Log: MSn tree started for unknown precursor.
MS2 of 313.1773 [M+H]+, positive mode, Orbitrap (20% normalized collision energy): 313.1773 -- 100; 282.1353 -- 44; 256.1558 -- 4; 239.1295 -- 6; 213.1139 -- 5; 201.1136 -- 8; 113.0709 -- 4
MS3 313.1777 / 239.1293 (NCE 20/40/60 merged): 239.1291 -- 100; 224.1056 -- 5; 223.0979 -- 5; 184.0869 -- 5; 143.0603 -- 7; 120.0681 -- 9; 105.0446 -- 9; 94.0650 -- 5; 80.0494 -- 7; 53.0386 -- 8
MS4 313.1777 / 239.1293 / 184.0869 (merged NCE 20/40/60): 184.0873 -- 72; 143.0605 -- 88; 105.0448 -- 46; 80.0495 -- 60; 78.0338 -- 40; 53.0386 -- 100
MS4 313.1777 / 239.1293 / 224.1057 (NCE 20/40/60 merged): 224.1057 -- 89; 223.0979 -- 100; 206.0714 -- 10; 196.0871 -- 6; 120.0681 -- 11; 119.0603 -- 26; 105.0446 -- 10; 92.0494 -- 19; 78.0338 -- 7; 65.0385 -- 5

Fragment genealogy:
C16H21N6O+, minus C2H6N2O gives C14H15N4+, minus C3H5N gives C11H10N3+
C16H21N6O+, minus C2H6N2O gives C14H15N4+, minus CH3 gives C13H12N4+
Q: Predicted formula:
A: C16H20N6O
Q: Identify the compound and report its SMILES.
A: CNC(=O)NC1CN(c2nc(-c3ccncc3)nc(C)c2C)C1
